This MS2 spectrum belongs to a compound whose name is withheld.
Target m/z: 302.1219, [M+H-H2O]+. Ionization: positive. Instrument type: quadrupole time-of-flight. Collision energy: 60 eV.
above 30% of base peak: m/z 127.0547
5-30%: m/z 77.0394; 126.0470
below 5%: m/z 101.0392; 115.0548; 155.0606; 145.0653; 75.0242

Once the [M+H-H2O]+ adduct is accounted for, M = 302.1219 + 17.0033 = 319.1252 Da.
Accurate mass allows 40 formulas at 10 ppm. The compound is C17H21NO3S (+3.1 ppm, 8 rings plus double bonds).
MS2 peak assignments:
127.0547 C10H7+, loss of C7H13NO2S
126.0470 C10H6+, loss of C7H14NO2S
77.0394 C6H5+, loss of C11H15NO2S; phenyl
All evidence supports C17H21NO3S with the connectivity CC(C)(O)C1CCCN1S(=O)(=O)c1cccc2ccccc12.
Stereochemistry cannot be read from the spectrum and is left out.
